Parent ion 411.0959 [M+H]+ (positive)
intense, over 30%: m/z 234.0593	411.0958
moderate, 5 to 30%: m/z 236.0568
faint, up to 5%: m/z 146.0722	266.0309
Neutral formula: C20H18N4O2S2
Give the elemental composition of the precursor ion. C20H19N4O2S2+
Assign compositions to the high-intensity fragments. 266.0309 C12H12NO2S2+, 234.0593 C12H12NO2S+
Degrees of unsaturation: 14
Substructure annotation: methoxy, thioether, benzene ring, thiazole
Annotated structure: COc1ccc(-c2nc(CSc3ncn(-c4ccccc4)n3)cs2)cc1OC
Name: 3-({[2-(3,4-dimethoxyphenyl)-1,3-thiazol-4-yl]methyl}sulfanyl)-1-phenyl-1H-1,2,4-triazole
Instrument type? Bruker timsTOF Pro 2
CE: 20 eV
CCS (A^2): 197.6
